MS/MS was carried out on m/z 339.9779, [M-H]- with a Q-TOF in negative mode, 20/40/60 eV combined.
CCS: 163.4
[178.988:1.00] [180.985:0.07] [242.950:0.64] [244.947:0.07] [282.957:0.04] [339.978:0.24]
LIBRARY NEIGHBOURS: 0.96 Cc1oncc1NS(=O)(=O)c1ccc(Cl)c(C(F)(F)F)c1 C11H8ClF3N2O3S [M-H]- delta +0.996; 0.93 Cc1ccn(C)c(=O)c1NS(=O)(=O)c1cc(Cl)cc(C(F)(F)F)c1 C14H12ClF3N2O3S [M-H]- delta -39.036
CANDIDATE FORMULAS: C11H11ClF2NO3PS (-0.6 ppm), C10H7ClF3N3O3S (+0.9 ppm), C14H4FN5OS2 (+3.1 ppm); 95 CHNOPSFCl formulas within 10 ppm
FORMULA: C10H7ClF3N3O3S
SMILES: c1cc(S(=O)(=O)Nc2noc(C)n2)c(C(F)(F)F)cc1Cl
NAME: 4-chloro-N-(5-methyl-1,2,4-oxadiazol-3-yl)-2-(trifluoromethyl)benzene-1-sulfonamide
